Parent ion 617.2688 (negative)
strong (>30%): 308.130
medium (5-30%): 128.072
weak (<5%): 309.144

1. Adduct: [2M-H]-
2. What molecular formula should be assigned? C16H20FNO4
3. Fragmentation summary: 308.130 C16H19FNO4-, 128.072 C6H10NO2-
4. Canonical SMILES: COc1ccc(CCC(=O)N2CCC(C(=O)O)CC2)cc1F
5. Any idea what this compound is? 1-[3-(3-fluoro-4-methoxyphenyl)propanoyl]piperidine-4-carboxylic acid
6. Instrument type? Bruker timsTOF Pro 2
7. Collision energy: 40 eV
8. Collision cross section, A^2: 243.6
